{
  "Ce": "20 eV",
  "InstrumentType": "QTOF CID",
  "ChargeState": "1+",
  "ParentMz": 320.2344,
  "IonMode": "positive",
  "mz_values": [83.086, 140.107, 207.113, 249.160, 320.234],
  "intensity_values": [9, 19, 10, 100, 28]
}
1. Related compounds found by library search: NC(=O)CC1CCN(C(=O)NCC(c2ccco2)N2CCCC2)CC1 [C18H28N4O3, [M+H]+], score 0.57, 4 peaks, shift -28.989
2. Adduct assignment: [M+H]+
3. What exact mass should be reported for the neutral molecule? 319.2260
4. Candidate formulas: C11H29N9S (+1.4 ppm), C18H29N3O2 (+3.6 ppm), C13H27F2N7 (-7.8 ppm), C11H26FN9O (+8.4 ppm), C23H29N (-9.0 ppm); 10 CHNOPSFCl formulas within 10 ppm
5. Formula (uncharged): C18H29N3O2
6. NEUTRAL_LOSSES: C4H9N (pyrrolidine) to 249.160
7. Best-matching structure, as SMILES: CN(CC1CCCC1)C(=O)NCC(c1ccco1)N1CCCC1
